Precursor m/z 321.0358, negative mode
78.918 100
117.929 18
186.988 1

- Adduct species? [M-H]-
- Monoisotopic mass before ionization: 322.0429
- Which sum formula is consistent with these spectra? C13H15BrN4O
- Fragment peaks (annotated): 78.918 Br-
- Tentative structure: Cc1ccncc1NC(=O)c1[nH]nc(C(C)C)c1Br
- MS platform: Bruker timsTOF Pro 2
- Collision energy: 60 eV
- CCS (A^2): 178.3
